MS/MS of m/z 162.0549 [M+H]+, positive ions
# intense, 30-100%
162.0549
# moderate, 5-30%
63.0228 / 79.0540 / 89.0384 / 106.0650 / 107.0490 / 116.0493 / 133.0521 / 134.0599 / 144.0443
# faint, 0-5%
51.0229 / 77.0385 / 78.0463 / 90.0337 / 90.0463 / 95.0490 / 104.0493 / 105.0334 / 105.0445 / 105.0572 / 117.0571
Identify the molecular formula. C9H7NO2. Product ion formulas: 144.0443 C9H6NO+, 134.0599 C8H8NO+, 116.0493 C8H6N+. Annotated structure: Oc1cnc2c(O)cccc2c1. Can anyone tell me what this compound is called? Jineol. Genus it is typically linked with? Scolopendra. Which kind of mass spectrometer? Orbitrap ID-X, MSn scans merged into one pseudo-MS2. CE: merged NCE 20/40/60.
